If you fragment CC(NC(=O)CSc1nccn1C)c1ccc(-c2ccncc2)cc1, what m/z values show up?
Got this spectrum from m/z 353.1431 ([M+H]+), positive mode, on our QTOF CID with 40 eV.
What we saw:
Mz: 95.061 height: 20 | Mz: 113.017 height: 5 ann: C4H5N2S+ | Mz: 127.033 height: 28 ann: C5H7N2S+ | Mz: 155.028 height: 39 ann: C6H7N2OS+ | Mz: 167.074 height: 37 ann: C12H9N+ | Mz: 172.054 height: 2 ann: C6H10N3OS+ | Mz: 180.081 height: 4 ann: C13H10N+ | Mz: 182.097 height: 100 ann: C13H12N+
